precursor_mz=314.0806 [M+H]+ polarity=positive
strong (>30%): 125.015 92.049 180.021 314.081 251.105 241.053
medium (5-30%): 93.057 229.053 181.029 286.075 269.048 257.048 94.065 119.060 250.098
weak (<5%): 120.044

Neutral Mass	313.0730
Formula	C15H12ClN5O
Fragments	125.015 C7H6Cl+
Diagnostic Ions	125.015 = chlorobenzyl
Smiles	O=C(NCc1ccccc1Cl)c1nnn(-c2ccccc2)n1
Instrument	Orbitrap ID-X
Collision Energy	NCE 15%
